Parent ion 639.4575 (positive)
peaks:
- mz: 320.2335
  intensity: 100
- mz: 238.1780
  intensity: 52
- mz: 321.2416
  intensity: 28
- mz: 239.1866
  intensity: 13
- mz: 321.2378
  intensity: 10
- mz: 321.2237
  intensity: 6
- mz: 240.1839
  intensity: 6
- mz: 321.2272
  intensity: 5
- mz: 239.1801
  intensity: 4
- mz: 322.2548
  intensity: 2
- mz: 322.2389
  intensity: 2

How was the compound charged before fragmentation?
[2M+H]+
What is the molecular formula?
C18H29N3O2
Major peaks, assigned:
320.2335 C18H30N3O2+
Which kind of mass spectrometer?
Bruker timsTOF Pro 2
Energy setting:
40 eV
